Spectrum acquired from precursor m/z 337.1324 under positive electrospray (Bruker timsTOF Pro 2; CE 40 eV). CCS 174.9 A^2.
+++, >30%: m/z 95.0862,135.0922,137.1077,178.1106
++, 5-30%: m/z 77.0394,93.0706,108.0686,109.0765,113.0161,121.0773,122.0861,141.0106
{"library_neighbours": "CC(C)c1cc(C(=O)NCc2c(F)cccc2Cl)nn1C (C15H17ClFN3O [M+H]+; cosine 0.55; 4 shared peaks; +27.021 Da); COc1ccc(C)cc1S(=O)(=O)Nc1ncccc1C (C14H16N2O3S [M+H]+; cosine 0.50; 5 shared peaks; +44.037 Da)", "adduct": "[M+H]+", "formula": "C17H21ClN2O3", "smiles": "COCCC1(c2noc(COc3ccccc3Cl)n2)CCCC1"}
